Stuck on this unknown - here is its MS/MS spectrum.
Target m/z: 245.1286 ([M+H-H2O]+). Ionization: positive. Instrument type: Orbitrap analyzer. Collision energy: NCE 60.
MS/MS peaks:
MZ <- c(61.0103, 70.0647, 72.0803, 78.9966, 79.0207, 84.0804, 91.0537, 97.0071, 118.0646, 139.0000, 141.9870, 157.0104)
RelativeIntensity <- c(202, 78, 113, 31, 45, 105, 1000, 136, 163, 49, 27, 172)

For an [M+H-H2O]+ ion, the uncharged species has mass 245.1286 + 17.0033 = 262.1319 Da.
For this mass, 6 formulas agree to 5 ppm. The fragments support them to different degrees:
C14H18N2O3 +0.6 ppm, 75%
C7H18N8OS -2.1 ppm, 71%
C11H19FN2O4 -3.8 ppm, 61%
C9H19ClN6O +3.8 ppm, 61%
C8H19N6O2P +4.5 ppm, 69%
m/z 118.0646: C8H8N+ (C14H18N2O3); unassigned (C7H18N8OS).
Best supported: C14H18N2O3, mass error +0.6 ppm, RDBE 7.
Diagnostic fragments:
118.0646 C8H8N+, loss of C6H9NO2
97.0071 C8H+, loss of C6H16N2O2
91.0537 C7H7+, loss of C7H10N2O2; benzyl/tropylium
84.0804 C5H10N+, loss of C9H7NO2
72.0803 C4H10N+, loss of C10H7NO2
70.0647 C4H8N+, loss of C10H9NO2; pyrrolinium (proline/pyrrolidine immonium)
Annotation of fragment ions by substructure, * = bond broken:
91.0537 *C(*)c1ccccc1
72.0803 *N1CCCC1
70.0647 *N1CCCC1
Formula C14H18N2O3 - structure O=C(NCC(=O)N1CCCC1)C(O)c1ccccc1.
